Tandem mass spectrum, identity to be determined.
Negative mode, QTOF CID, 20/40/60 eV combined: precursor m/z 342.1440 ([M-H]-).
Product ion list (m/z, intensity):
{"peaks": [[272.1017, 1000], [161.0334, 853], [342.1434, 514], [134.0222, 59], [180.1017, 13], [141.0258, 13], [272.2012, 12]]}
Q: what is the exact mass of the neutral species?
343.1508
Assign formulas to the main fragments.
272.1017 C12H13F3N3O-, 161.0334 C6H4F3N2-
Which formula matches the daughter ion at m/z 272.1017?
C12H13F3N3O-
What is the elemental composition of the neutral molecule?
C16H20F3N3O2
Structural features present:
amide; pyridine; piperidine; trifluoromethyl
Can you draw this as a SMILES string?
FC(F)(F)c1ccnc(NC(=O)C2CCCCN2C(=O)CCC)c1
